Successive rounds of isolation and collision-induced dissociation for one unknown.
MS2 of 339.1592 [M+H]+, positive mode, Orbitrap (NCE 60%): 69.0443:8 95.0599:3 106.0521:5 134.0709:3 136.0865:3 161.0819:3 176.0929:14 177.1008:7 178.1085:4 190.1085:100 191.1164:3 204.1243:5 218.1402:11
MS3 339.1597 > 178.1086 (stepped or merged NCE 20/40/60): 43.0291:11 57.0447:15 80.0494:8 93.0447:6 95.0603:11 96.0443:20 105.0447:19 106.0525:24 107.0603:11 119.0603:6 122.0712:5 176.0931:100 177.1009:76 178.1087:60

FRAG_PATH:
C14H23N6O2S+ -(C6H11NO2S)-> C8H12N5+
{"formula": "C14H22N6O2S", "smiles": "CCS(=O)(=O)N1CCN(c2nnc(-c3cccn3C)n2C)CC1"}
